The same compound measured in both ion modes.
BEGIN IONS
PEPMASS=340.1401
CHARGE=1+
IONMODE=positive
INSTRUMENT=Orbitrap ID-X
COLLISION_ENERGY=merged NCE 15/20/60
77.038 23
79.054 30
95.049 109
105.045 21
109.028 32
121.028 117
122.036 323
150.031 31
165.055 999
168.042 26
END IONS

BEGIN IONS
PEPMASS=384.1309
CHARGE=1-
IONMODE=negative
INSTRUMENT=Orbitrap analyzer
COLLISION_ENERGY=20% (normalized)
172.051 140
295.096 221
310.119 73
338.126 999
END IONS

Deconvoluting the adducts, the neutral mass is 339.1328 from 340.1401 as [M+H]+; 339.1327 from 384.1309 as [M+HCOO]-.
1. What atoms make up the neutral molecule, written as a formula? C17H17N5O3
2. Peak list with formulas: from the [M+H]+ precursor, 165.055 C9H9O3+; 150.031 C8H6O3+; 122.036 C7H6O2+; 121.028 C7H5O2+; 95.049 C6H7O+
3. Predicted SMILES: COc1cccc(C(=O)Nc2ccc(C)c(-n3cnnn3)c2)c1OC
